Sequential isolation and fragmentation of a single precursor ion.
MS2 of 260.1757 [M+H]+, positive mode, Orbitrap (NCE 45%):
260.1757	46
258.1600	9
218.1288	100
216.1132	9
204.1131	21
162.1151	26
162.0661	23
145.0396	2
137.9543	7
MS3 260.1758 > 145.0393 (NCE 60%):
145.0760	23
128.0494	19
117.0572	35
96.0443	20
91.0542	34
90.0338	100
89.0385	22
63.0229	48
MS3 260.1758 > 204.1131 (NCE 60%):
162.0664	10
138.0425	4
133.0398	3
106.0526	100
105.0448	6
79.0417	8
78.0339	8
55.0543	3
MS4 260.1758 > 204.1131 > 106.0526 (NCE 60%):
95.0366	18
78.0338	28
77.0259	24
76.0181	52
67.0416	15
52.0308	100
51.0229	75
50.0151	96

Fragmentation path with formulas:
C15H22N3O+ -(C7H17N)-> C8H5N2O+
C15H22N3O+ -(C4H8)-> C11H14N3O+ -(C5H8NO)-> C6H6N2+
Based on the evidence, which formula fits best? C15H21N3O
Any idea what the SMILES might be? CC1CN(C(=O)c2ccnc(N3CCC(C)C3)c2)C1
